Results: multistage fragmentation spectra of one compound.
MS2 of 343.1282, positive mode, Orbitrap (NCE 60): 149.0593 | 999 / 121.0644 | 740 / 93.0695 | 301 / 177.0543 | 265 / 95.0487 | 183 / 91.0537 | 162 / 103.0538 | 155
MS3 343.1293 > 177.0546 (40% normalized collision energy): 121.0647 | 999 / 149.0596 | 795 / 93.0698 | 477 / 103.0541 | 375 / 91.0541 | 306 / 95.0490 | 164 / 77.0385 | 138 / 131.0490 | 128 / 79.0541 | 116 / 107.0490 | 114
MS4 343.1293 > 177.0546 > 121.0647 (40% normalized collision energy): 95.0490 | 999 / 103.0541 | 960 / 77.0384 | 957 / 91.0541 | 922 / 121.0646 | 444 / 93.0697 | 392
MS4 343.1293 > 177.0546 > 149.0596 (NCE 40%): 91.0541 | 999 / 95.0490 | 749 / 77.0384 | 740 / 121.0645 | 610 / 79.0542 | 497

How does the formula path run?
C18H19N2O5+ -(C8H10N2O2)-> C10H9O3+ -(C2O2)-> C8H9O+
C18H19N2O5+ -(C8H10N2O2)-> C10H9O3+ -(CO)-> C9H9O2+
adduct: [M+H]+
formula: C18H18N2O5
smiles: C1CCc2c(C(=O)NC(C(=O)O)c3ccc4c(c3)CCO4)noc2C1
